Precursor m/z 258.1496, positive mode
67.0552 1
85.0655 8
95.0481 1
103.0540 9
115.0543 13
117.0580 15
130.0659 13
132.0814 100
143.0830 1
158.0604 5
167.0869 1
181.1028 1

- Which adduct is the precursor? [M+H-NH3]+
- Neutral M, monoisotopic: 274.1681
- Which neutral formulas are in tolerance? C16H22N2O2 (+2.7 ppm), C15H27ClO2 (-4.0 ppm), C11H22F4N2O (+7.5 ppm), C9H19FN8O (+8.3 ppm), C13H26N2O2S (-9.6 ppm); 9 CHNOPSFCl formulas within 10 ppm
- What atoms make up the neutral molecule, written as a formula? C16H22N2O2
- Annotate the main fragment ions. 132.0814 C9H10N+, 117.0580 C8H7N+, 115.0543 C9H7+
- Ring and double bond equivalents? 7
- Write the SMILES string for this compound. COC1(CC(=O)NC2Cc3ccccc3C2N)CCC1
- Common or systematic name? N-[(1R,2R)-1-amino-2,3-dihydro-1H-inden-2-yl]-2-(1-methoxycyclobutyl)acetamide
- Instrument: Bruker timsTOF Pro 2
- Collision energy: 40 eV
- Collision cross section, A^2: 158.5
